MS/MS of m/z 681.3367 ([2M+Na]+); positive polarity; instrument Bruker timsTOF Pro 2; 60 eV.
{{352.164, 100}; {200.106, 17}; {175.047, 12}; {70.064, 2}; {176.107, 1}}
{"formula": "C18H23N3O3", "rdbe": "9", "smiles": "CC1CN(C(=O)Nc2cc(C(C)C)on2)CC(c2ccccc2)O1"}
